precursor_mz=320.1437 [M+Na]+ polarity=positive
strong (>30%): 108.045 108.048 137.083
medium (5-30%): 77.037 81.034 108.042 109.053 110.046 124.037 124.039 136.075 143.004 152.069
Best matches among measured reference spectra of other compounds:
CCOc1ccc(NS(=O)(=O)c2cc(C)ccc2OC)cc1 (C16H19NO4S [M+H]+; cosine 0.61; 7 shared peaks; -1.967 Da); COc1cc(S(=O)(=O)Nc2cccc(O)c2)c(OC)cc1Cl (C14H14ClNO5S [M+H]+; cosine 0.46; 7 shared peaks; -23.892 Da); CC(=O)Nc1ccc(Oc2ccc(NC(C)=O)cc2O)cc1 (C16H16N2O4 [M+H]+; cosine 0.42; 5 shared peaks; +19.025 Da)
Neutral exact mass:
297.1540
Which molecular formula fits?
C16H21F2NO2
Peak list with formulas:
137.083 C8H11NO+; 136.075 C8H10NO+; 108.045 C6H6NO+; 81.034 C5H5O+
Total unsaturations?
6
Predicted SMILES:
COCCC1(CNC(=O)c2cc(F)ccc2F)CCCC1
Instrument:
Bruker timsTOF Pro 2
Energy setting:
40 eV
CCS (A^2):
175.0
